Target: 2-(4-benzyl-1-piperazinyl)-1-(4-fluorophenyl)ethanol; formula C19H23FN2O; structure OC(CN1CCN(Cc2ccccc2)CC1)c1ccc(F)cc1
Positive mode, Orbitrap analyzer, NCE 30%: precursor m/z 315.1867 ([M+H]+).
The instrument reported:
315.1867 (322, C19H24FN2O+), 297.1762 (999, C19H22FN2+), 206.1214 (492, C12H15FN2+), 205.1137 (39, C12H14FN2+), 178.1026 (379, C11H13FN+), 164.0871 (35, C10H11FN+), 146.0962 (278, C10H12N+), 123.0602 (122, C8H8F+), 97.0758 (158, C5H9N2+), 91.0540 (406, C7H7+), 83.0602 (24, C4H7N2+)
